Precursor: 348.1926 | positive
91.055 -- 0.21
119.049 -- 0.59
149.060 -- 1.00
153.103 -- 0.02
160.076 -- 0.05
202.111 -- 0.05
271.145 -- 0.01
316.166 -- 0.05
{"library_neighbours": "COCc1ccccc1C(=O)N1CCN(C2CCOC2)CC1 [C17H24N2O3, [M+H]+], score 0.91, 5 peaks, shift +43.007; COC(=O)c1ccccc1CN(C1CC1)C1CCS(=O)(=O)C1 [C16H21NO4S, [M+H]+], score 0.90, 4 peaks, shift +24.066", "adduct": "[M+H]+", "neutral_mass": "347.1845", "formula": "C18H25N3O4", "diagnostic_ions": "91.055 = benzyl/tropylium", "smiles": "COCc1ccccc1C(=O)N1CCN(C2(C(N)=O)CCOC2)CC1", "instrument": "Bruker timsTOF Pro 2", "collision_energy": "40 eV", "ccs": "180.3"}
